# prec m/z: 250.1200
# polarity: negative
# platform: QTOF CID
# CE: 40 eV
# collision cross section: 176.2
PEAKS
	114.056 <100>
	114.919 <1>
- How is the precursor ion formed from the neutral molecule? [M-H]-
- Neutral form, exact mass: 251.1270
- Determine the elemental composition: C12H17N3O3
- For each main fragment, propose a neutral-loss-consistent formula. 114.056 C5H8NO2-
- Number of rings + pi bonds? 6
- Assigned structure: Cn1ccc(CCC(=O)N2CCCC2C(=O)O)n1
- What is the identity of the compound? (2S)-1-[3-(1-methyl-1H-pyrazol-3-yl)propanoyl]pyrrolidine-2-carboxylic acid
